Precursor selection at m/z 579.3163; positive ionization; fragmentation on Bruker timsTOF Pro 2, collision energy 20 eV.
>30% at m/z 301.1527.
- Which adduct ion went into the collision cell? [2M+Na]+
- Molecule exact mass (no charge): 278.1630
- Top-ranked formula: C15H22N2O3
- Peak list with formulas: 301.1527 C15H22N2NaO3+
